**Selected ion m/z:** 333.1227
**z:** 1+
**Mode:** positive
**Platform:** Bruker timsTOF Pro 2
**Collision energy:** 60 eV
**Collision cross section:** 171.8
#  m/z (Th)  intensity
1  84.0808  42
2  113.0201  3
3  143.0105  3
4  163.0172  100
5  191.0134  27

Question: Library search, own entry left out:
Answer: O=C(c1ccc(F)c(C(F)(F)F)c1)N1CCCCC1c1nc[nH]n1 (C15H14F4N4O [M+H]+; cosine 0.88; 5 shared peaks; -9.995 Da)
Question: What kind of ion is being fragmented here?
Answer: [M+H]+
Question: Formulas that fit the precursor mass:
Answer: C15H16F4N2O2 (+1.9 ppm), C9H18F2N4O7 (+3.2 ppm), C12H25FO5S2 (+8.1 ppm); 75 CHNOPSFCl formulas within 10 ppm
Question: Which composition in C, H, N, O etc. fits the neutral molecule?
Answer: C15H16F4N2O2
Question: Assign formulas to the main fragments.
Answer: 143.0105 C7H2F3+; 84.0808 C5H10N+
Question: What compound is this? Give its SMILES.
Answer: c1(F)ccc(C(=O)N(C)C2CCCCNC2=O)cc1C(F)(F)F
